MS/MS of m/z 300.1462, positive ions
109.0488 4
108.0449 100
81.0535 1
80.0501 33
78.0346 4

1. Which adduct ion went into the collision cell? [M+H]+
2. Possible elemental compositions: C12H26FNO2S2 (+0.1 ppm), C15H17N5O2 (+2.3 ppm), C7H22ClN9S (-6.1 ppm); 26 CHNOPSFCl formulas within 10 ppm
3. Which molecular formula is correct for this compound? C15H17N5O2
4. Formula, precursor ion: C15H18N5O2+
5. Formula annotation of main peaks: 108.0449 C6H6NO+; 80.0501 C5H6N+; 78.0346 C5H4N+
6. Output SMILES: CCn1c(C)cc2[nH]nc(NC(=O)c3cccn3C)c2c1=O
7. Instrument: Bruker timsTOF Pro 2
8. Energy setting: 60 eV
9. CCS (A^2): 170.0
